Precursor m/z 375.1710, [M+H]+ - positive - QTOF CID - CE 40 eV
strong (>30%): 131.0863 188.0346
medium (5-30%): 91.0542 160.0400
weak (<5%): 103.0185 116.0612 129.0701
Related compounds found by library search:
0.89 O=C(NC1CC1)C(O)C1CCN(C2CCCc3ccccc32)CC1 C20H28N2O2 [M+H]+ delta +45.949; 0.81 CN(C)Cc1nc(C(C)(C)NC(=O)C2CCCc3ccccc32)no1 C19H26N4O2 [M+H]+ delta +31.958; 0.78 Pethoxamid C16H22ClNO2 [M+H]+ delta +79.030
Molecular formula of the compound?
C23H22N2O3
Any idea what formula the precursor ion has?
C23H23N2O3+
Which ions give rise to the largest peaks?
188.0346 C10H6NO3+; 160.0400 C9H6NO2+; 131.0863 C10H11+
Putative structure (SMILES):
CN1C(=O)c2ccc(C(=O)N(C3CC3)C3CCCc4ccccc43)cc2C1=O
